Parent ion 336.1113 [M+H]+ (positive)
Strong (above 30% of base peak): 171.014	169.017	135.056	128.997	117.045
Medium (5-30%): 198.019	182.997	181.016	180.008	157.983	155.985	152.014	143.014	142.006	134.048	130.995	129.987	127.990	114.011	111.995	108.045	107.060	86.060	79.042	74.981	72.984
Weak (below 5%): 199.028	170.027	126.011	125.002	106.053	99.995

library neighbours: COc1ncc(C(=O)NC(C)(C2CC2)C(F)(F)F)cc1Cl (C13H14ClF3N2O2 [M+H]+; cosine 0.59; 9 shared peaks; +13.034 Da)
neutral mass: 335.1037
candidate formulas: C16H18ClN3O3 (+1.1 ppm), C9H24Cl2N5O2P (-1.3 ppm), C10H19F2NO9 (+3.7 ppm), C13H18FNO8 (+7.1 ppm); 72 CHNOPSFCl formulas within 10 ppm
formula: C16H18ClN3O3
fragments: 182.997 C7H4ClN2O2+, 181.016 C8H6ClN2O+, 169.017 C7H6ClN2O+, 155.985 C6H3ClNO2+, 142.006 C6H5ClNO+, 135.056 C7H7N2O+, 127.990 C5H3ClNO+, 114.011 C5H5ClN+
smiles: Cc1noc(C)c1N(C)C(=O)c1cnc(OCC2CC2)c(Cl)c1
instrument: Bruker timsTOF Pro 2
collision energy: 60 eV
ccs: 175.6
